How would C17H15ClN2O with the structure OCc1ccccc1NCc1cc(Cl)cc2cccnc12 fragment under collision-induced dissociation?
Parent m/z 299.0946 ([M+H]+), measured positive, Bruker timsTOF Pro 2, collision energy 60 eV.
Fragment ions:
<moz>91.054 114.047 128.050 129.057 140.050 141.058 153.057 164.027 176.027 229.084 231.092 243.092 244.098 245.107 265.056</moz>
<rel>14 9 4 4 13 100 5 4 23 4 4 5 4 5 4</rel>
<label>"C7H7+" "" "C9H6N+" "C9H7N+" "C10H6N+" "C10H7N+" "" "C9H7ClN+" "C10H7ClN+" "" "C16H11N2+" "" "C17H12N2+" "C17H13N2+" ""</label>
